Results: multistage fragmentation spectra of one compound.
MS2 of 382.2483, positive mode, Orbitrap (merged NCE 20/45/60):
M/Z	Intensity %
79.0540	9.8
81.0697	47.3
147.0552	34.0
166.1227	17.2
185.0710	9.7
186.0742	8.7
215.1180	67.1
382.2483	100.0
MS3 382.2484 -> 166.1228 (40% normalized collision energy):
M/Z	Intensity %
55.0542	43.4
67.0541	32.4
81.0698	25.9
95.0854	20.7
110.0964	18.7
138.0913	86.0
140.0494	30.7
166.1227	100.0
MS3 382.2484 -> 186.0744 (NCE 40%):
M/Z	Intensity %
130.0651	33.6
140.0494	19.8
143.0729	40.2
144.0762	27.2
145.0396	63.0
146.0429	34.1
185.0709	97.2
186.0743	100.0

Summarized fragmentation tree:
C23H32N3O2+ -(C13H16N2O)-> C10H16NO+
{"adduct": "[M+H]+", "formula": "C23H31N3O2", "smiles": "CC1(C2CC2)CCN(C(=O)C(=O)Nc2ccc(N3CC4CCC3C4)cc2)CC1"}
